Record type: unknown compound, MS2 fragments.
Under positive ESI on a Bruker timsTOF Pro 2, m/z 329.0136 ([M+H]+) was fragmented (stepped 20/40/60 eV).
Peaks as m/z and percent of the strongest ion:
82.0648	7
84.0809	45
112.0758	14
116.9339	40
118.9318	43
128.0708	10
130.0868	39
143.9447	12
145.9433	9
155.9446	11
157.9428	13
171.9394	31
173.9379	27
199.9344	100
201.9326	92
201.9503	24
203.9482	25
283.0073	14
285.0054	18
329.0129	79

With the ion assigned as [M+H]+, the free molecule has mass 329.0136 - 1.0073 = 328.0063.
The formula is C12H13BrN2O4 (+1.4 ppm, RDBE 7).
Annotated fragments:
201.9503 C6H5BrNO2+, loss of C6H9NO2
199.9344 C6H3BrNO2+, loss of C6H11NO2
171.9394 C5H3BrNO+, loss of C7H11NO3
130.0868 C6H12NO2+, loss of C6H2BrNO2
84.0809 C5H10N+, loss of C7H4BrNO4
Bond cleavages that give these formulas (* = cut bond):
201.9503 *C(=O)c1c[nH]c(=O)c(Br)c1
199.9344 *C(=O)c1c[nH]c(=O)c(Br)c1
171.9394 *c1c[nH]c(=O)c(Br)c1
130.0868 *N1CCC(C)(C(=O)O)C1
Best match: 1-(5-bromo-6-oxo-1,6-dihydropyridine-3-carbonyl)-3-methylpyrrolidine-3-carboxylic acid (C12H13BrN2O4), SMILES C1CN(C(=O)c2c[nH]c(=O)c(Br)c2)CC1(C)C(=O)O
